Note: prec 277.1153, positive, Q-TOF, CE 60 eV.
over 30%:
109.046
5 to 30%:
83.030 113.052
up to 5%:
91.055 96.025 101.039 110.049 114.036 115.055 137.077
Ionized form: [M+H]+
Calculate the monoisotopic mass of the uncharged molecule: 276.1074
Give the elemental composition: C15H14F2N2O
Give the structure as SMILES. CC(C)(C(=O)Nc1ccncc1F)c1ccccc1F
